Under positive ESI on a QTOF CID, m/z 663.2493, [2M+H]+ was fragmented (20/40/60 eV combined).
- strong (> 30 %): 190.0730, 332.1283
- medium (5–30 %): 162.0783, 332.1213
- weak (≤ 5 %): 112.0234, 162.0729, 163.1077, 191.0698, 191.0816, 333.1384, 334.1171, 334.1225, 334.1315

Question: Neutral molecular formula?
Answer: C14H17N7OS
Question: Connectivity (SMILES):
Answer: Cc1nc(CN(C)C(=O)CN(C)c2ncnc3nc[nH]c23)cs1
Question: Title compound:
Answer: N-methyl-2-[methyl(7H-purin-6-yl)amino]-N-[(2-methyl-1,3-thiazol-4-yl)methyl]acetamide
